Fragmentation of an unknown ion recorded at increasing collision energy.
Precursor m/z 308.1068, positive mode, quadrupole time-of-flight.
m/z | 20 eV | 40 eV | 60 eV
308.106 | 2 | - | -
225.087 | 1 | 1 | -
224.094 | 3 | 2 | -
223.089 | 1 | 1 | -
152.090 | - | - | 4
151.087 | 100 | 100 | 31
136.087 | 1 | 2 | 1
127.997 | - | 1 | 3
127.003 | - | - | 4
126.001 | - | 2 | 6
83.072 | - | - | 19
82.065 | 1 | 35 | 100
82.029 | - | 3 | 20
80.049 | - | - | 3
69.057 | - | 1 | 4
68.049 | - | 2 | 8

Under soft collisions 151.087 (C8H11N2O+) leads; under hard collisions 82.065 (C5H8N+) leads.
1. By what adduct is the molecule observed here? [M+H]+
2. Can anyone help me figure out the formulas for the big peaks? 151.087 C8H11N2O+; 82.065 C5H8N+; 82.029 C4H4NO+
3. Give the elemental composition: C14H17N3O3S
4. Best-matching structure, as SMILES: CCOC(=O)c1csc(C2CCCN2Cc2ccon2)n1
5. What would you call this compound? ethyl 2-{1-[(1,2-oxazol-3-yl)methyl]pyrrolidin-2-yl}-1,3-thiazole-4-carboxylate
